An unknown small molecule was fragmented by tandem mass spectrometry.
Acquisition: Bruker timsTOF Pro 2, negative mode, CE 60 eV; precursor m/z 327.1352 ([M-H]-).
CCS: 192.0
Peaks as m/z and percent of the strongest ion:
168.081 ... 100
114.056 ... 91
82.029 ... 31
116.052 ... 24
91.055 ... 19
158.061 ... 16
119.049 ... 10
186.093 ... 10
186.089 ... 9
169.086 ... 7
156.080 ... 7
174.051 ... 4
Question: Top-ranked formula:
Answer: C18H20N2O4
Question: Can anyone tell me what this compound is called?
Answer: 1-{3-[5-(4-methylphenyl)-1,3-oxazol-2-yl]propanoyl}pyrrolidine-3-carboxylic acid
Question: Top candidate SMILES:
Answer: Cc1ccc(-c2cnc(CCC(=O)N3CCC(C(=O)O)C3)o2)cc1
